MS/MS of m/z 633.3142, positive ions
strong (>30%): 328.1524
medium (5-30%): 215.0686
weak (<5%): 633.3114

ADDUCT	[2M+Na]+
FORMULA	C17H23NO4
SMILES	CC(C)N(CCC(=O)O)C(=O)c1cccc2c1OC(C)(C)C2
INSTRUMENT	Bruker timsTOF Pro 2
COLLISION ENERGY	stepped 20/40/60 eV
CCS	237.3
